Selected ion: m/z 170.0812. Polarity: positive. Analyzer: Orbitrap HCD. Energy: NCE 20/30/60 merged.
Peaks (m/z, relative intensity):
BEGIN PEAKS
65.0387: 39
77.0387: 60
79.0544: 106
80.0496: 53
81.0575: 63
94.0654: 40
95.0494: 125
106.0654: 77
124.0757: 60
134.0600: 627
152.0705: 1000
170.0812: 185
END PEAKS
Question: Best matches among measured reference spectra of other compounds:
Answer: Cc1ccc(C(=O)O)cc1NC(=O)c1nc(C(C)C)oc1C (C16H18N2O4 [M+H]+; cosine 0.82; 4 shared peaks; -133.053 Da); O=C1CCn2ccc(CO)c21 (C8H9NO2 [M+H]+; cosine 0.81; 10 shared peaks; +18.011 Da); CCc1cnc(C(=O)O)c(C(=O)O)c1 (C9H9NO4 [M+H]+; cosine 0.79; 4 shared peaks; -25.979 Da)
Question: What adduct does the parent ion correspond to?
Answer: [M+H]+
Question: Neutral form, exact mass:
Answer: 169.0739
Question: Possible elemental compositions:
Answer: C8H11NO3 (+0.2 ppm), C6H13F2NS (+1.5 ppm)
Question: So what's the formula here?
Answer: C8H11NO3
Question: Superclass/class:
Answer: Organoheterocyclic compounds > Pyridines and derivatives > Pyridoxines
Question: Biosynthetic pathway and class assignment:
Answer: Alkaloids; Nicotinic acid alkaloids; Pyridine alkaloids
Question: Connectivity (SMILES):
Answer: Cc1ncc(CO)c(CO)c1O
Question: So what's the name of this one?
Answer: pyridoxine
Question: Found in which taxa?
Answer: Homo sapiens, Escherichia coli
